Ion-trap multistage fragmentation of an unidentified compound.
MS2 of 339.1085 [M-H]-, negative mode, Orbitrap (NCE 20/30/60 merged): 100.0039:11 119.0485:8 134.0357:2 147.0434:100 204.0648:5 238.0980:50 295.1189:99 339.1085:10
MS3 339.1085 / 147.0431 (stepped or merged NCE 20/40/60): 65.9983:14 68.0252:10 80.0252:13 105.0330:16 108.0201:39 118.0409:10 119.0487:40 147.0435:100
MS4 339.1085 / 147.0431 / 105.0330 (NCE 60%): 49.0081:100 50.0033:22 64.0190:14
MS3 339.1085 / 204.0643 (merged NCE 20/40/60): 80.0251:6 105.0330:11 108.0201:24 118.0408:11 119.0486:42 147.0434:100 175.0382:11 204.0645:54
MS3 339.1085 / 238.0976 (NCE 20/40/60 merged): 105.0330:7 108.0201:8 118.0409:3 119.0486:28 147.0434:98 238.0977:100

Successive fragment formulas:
C17H15N4O4-, minus C10H10NO3 gives C7H5N3O-, minus C2H2O gives C5H3N3-
C17H15N4O4-, minus C8H7O2 gives C9H8N4O2-
C17H15N4O4-, minus C3H3NO3 gives C14H12N3O-
1. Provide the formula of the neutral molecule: C17H16N4O4
2. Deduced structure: O=C(O)CNC(=O)c1c(=O)cc(CCc2ccccc2)n2[nH]cnc12
3. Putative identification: Enarodustat
